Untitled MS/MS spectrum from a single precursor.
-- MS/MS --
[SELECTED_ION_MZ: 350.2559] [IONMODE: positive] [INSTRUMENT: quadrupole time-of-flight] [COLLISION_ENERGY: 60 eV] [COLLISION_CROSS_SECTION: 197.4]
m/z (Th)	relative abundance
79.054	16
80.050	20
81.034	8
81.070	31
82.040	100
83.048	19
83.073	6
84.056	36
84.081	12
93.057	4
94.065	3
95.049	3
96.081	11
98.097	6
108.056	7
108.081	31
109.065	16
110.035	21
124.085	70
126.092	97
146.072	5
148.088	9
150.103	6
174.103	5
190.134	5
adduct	[M+H]+
formula	C18H31N5O2
groups	amide, urea, piperidine, pyrazole
smiles	CC(C)CNC(=O)N1CCCC(CC(=O)Nc2cnn(C(C)C)c2)C1
